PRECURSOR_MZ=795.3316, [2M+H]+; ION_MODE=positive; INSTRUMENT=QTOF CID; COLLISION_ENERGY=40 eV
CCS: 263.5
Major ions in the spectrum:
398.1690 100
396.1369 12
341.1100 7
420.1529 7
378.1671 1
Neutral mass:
397.1613
Determine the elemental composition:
C19H22F3N3O3
Output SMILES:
CCN1CC(C(=O)N2CCN(C(=O)c3cccc(C(F)(F)F)c3)CC2)CC1=O
